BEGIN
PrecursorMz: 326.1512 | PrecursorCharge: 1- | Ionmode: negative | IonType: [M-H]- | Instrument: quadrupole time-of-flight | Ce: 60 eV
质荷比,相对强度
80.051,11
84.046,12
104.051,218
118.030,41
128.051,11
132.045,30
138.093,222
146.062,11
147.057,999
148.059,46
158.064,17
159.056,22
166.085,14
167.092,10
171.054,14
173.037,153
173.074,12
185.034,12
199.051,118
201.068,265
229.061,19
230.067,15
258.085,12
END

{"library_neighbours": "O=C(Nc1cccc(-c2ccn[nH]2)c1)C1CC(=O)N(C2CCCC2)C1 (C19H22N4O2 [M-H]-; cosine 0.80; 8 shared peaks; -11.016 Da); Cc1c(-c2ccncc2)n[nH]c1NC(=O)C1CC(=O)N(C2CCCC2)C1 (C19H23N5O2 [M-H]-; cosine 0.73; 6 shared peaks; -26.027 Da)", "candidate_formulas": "C18H21N3O3 (+0.6 ppm), C9H26N7O2PS (-6.6 ppm), C15H31Cl2NS (+9.3 ppm), C15H25N3O3S (-9.7 ppm); 37 CHNOPSFCl formulas within 10 ppm", "formula": "C18H21N3O3", "fragments": "201.068 C11H9N2O2-; 173.037 C9H5N2O2-; 147.057 C8H7N2O-; 138.093 C8H12NO-; 104.051 C7H6N-", "groups": "amide, lactam, benzene ring", "smiles": "O=C1NCc2ccc(NC(=O)C3CC(=O)N(C4CCCC4)C3)cc21", "name": "1-cyclopentyl-5-oxo-N-(3-oxo-2,3-dihydro-1H-isoindol-5-yl)pyrrolidine-3-carboxamide"}
